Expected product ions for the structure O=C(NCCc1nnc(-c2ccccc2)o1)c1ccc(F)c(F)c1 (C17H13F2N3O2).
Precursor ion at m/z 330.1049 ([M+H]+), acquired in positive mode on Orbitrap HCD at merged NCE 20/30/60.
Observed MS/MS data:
95.0489 65
104.0492 119
105.0333 115
119.0602 101
130.0650 69
141.0145 132
145.0759 104
173.0710 999
